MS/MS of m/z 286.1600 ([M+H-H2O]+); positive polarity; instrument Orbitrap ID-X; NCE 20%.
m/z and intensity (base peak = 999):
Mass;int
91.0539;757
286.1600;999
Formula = C21H21NO
Smiles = OC(c1ccccc1)C(NCc1ccccc1)c1ccccc1
